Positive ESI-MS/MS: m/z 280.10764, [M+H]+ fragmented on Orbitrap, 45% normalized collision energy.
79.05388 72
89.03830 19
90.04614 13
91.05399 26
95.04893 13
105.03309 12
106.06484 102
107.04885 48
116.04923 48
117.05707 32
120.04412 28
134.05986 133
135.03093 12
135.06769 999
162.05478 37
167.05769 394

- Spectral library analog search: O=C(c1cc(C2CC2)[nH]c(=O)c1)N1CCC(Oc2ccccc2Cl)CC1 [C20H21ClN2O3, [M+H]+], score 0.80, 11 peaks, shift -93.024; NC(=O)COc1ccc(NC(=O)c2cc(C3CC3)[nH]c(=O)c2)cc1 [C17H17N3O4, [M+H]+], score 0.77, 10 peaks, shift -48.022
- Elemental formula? C16H13N3O2
- Report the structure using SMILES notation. O=c1cc(-c2nc(-c3ccccc3)no2)cc(C2CC2)[nH]1
